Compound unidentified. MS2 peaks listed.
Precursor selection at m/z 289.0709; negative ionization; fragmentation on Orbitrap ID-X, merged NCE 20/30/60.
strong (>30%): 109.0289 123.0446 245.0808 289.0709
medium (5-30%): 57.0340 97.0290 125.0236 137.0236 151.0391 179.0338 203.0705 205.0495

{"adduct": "[M-H]-", "formula": "C15H14O6", "smiles": "Oc1cc(O)c2c(c1)OC(c1ccc(O)c(O)c1)C(O)C2"}
